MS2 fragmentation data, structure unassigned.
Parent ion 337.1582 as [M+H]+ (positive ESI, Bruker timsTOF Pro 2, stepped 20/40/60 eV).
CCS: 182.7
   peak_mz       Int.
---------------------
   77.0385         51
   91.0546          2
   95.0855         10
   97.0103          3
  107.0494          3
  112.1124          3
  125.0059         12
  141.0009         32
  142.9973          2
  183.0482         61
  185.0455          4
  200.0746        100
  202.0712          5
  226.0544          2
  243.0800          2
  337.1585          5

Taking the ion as [M+H]+, the neutral mass is 337.1582 - 1.0073 = 336.1509 Da.
Accurate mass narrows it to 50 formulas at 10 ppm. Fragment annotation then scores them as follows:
C17H24N2O3S +0.5 ppm, 96%
C14H25FN2O4S -2.9 ppm, 95%
C11H25N6O2PS +3.5 ppm, 95%
Result: C17H24N2O3S (+0.5 ppm, RDBE 7). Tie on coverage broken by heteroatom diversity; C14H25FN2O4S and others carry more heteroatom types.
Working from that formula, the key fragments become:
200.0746 C9H14NO2S+, loss of C8H11NO
183.0482 C9H11O2S+, loss of C8H14N2O
141.0009 C6H5O2S+, loss of C11H20N2O
125.0059 C6H5OS+, loss of C11H20N2O2
95.0855 C7H11+, loss of C10H14N2O3S
77.0385 C6H5+, loss of C11H20N2O3S; phenyl
Solution: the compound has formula C17H24N2O3S and SMILES O=C(NCCCS(=O)(=O)c1ccccc1)NC1CC2CCC1C2.
